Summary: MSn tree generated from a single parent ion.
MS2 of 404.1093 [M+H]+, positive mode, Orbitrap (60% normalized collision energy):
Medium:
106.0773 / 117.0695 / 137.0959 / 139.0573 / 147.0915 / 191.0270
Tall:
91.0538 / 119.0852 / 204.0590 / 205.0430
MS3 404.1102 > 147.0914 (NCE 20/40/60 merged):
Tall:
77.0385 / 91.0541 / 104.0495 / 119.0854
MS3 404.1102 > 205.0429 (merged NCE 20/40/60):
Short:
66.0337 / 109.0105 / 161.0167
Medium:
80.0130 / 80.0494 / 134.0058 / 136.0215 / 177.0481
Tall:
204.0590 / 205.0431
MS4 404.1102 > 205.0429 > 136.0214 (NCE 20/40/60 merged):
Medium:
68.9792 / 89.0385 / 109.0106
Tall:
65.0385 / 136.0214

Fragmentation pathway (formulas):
C19H22N3O3S2+ -(C9H13NO2S)-> C10H9N2OS+ -(C3H3NO)-> C7H6NS+
FORMULA: C19H21N3O3S2
SMILES: Cc1cc(C)c(S(=O)(=O)NCCn2nc(-c3cccs3)ccc2=O)cc1C
